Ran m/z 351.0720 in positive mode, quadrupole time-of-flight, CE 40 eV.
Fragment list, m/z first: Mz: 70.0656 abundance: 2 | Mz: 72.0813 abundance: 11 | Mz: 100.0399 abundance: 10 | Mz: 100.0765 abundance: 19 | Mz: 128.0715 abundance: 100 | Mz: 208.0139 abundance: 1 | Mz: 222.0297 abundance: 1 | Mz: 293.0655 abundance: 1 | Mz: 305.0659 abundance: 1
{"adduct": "[M+H]+", "formula": "C14H14ClF3N2O3", "smiles": "CN(CC(=O)Nc1ccc(Cl)c(C(F)(F)F)c1)C1CCOC1=O"}
